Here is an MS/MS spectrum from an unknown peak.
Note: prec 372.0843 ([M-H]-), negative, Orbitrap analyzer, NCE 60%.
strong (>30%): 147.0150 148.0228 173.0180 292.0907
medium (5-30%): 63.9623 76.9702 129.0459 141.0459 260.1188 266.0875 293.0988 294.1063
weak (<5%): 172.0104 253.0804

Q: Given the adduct [M-H]-, what is the neutral mass? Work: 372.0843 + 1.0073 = 373.0916 Da.
Of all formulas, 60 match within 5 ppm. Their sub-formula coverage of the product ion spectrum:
C18H19N3O2S2 -0.8 ppm, 100%
C15H17F2N3O4S +2.1 ppm, 92%
C13H22F2NO5PS -2.3 ppm, 97%
Coverage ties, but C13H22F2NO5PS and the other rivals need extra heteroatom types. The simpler C18H19N3O2S2 is right (-0.8 ppm; RDBE 11).
Explained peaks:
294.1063 C17H16N3S-, loss of CH2O2S
293.0988 C17H15N3S-, loss of CH3O2S
292.0907 C17H14N3S-, loss of CH4O2S
266.0875 C16H14N2S-, loss of C2H4NO2S
173.0180 C9H5N2S-, loss of C9H13NO2S
76.9702 CHO2S-, loss of C17H17N3S
63.9623 O2S-, loss of C18H18N3S
Substructures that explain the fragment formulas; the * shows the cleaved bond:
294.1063 *Nc1ccc(-c2csc(-c3ccnc(CCC)c3)n2)cc1
293.0988 *Nc1ccc(-c2csc(-c3ccnc(CCC)c3)n2)cc1
292.0907 *Nc1ccc(-c2csc(-c3ccnc(CCC)c3)n2)cc1
266.0875 *CCc1cc(-c2nc(-c3ccc(*)cc3)cs2)ccn1
Conclusion: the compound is CCCc1cc(-c2nc(-c3ccc(NS(C)(=O)=O)cc3)cs2)ccn1, formula C18H19N3O2S2.
